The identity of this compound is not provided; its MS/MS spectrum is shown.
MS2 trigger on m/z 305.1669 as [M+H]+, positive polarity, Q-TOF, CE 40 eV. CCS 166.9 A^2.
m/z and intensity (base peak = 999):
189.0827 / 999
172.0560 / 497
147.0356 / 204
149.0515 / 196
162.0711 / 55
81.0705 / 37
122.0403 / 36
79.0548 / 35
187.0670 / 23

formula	C17H21FN2O2
smiles	CC1(O)CCOCC1C1CCCN1c1cccc(F)c1C#N
name	2-fluoro-6-[2-(4-hydroxy-4-methyloxan-3-yl)pyrrolidin-1-yl]benzonitrile
